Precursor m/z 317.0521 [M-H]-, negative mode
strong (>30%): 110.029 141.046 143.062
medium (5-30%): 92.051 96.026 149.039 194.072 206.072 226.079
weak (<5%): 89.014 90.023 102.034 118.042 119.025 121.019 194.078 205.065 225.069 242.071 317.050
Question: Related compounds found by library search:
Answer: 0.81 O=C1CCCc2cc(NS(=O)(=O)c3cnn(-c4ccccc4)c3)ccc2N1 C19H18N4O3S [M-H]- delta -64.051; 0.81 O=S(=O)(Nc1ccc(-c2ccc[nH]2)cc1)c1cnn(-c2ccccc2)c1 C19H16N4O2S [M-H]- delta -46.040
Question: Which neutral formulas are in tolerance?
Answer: C14H8F6N2 (+0.7 ppm), C14H11FN4O2S (+2.2 ppm), C14H14N4OS2 (-4.8 ppm), C11H17F3O3S2 (+7.1 ppm), C8H12Cl2N10 (-9.3 ppm); 79 CHNOPSFCl formulas within 10 ppm
Question: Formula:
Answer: C14H11FN4O2S
Question: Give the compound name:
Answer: N-(3-fluoropyridin-4-yl)-1-phenyl-1H-pyrazole-4-sulfonamide
Question: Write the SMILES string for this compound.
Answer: O=S(=O)(Nc1ccncc1F)c1cnn(-c2ccccc2)c1
Question: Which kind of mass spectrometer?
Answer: Bruker timsTOF Pro 2
Question: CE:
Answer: 40 eV
Question: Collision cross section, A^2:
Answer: 171.3
